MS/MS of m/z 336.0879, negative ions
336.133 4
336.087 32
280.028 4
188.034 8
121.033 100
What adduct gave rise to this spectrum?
[M-H]-
Formula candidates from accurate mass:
C14H18F3NO3S (-2.3 ppm), C10H14F3N7OS (+5.7 ppm), C10H22Cl2FN3O4 (-5.8 ppm), C12H20NO8P (+7.5 ppm); 83 CHNOPSFCl formulas within 10 ppm
Empirical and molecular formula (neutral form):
C14H18F3NO3S
How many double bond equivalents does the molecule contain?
5
Give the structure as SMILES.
c1ccc(C(F)(F)F)cc1C(=O)NCCS(=O)(=O)C(C)(C)C
Name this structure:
N-[2-(2-methylpropane-2-sulfonyl)ethyl]-3-(trifluoromethyl)benzamide
Instrument:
Bruker timsTOF Pro 2
Energy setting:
20 eV
Collision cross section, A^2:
185.7
